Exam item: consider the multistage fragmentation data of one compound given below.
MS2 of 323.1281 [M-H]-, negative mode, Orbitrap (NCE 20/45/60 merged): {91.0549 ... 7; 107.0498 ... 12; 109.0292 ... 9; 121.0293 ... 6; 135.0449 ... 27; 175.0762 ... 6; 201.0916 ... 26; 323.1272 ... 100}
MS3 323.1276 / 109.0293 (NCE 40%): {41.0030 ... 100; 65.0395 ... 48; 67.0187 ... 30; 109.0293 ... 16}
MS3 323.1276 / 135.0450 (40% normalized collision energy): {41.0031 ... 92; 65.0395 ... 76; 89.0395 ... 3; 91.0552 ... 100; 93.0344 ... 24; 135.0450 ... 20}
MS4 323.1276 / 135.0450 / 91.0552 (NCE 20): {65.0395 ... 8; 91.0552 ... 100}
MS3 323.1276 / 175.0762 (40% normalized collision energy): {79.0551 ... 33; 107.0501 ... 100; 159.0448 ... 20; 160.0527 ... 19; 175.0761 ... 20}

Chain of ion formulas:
C20H19O4-, minus C14H14O2 gives C6H5O2-
C20H19O4-, minus C12H12O2 gives C8H7O2-, minus CO2 gives C7H7-
C20H19O4-, minus C9H8O2 gives C11H11O2-
Elemental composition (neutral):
C20H20O4
Any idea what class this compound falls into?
Isoflavonoids / Pyranoisoflavonoids
Enter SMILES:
CC1(C)C=Cc2c(ccc3c2OCC(c2ccc(O)cc2O)C3)O1
Name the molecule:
Glabridin
